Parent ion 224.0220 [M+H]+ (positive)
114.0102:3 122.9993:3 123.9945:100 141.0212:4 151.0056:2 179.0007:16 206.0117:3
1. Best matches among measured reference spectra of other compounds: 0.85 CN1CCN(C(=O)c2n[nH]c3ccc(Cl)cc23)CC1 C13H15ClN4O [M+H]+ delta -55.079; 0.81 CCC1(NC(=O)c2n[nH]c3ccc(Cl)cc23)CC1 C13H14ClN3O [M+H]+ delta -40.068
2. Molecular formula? C9H6ClN3O2
3. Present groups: carboxylic acid; benzene ring; aryl chloride
4. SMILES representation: O=C(O)c1cc(Cl)ccc1-n1cncn1
5. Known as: 5-CHLORO-2-(1H-1,2,4-TRIAZOL-1-YL)BENZOIC ACID
6. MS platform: Orbitrap ID-X
7. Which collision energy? 60% (normalized)
